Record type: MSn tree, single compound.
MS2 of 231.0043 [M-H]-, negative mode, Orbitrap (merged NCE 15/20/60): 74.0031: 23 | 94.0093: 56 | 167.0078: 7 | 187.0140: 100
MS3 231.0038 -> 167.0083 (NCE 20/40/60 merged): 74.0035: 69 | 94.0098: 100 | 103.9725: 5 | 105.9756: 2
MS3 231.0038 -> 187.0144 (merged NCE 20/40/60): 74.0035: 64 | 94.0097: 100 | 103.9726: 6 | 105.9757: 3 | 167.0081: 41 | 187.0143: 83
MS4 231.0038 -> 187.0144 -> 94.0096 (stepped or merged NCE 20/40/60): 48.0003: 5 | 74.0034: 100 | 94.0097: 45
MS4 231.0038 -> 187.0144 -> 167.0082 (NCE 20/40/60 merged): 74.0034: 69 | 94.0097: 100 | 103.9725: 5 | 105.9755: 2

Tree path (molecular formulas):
C8H5F2N2O2S- -(CHFO2)-> C7H4FN2S-
C8H5F2N2O2S- -(CO2)-> C7H5F2N2S- -(FH)-> C7H4FN2S-
Q: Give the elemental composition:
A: C8H6F2N2O2S
Q: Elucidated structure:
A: OC(=O)c1cc2c(C(F)F)nn(C)c2s1
Q: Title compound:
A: 3-(difluoromethyl)-1-methyl-1H-thieno[2,3-c]pyrazole-5-carboxylic acid
